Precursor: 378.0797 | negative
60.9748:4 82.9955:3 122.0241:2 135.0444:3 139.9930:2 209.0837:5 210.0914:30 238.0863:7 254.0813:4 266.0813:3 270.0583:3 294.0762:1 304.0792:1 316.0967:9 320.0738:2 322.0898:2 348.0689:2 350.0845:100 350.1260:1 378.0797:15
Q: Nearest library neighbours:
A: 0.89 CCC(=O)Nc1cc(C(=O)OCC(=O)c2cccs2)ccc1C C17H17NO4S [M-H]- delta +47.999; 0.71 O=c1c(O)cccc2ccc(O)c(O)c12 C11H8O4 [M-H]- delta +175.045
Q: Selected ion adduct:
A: [M-H]-
Q: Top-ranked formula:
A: C21H17NO4S
Q: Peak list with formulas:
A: 350.0845 C20H16NO3S-; 238.0863 C15H12NO2-; 210.0914 C14H12NO-
Q: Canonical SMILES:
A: Cc1ccc(C(=O)Nc2cccc(C(=O)OCC(=O)c3cccs3)c2)cc1
Q: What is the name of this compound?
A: 2-oxo-2-(2-thienyl)ethyl 3-[(4-methylbenzoyl)amino]benzoate
Q: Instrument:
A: Orbitrap ID-X
Q: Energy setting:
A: NCE 30%
